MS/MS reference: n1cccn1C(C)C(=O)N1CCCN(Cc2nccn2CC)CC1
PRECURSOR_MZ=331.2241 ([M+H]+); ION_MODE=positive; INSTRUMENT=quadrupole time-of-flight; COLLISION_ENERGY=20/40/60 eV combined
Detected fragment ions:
331.2246(94) 235.1559(19) 192.1141(38) 180.1136(4) 121.0761(2) 109.0765(100) 98.0603(10) 95.0606(23) 81.0449(23) 70.0654(2).
CCS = 171.0
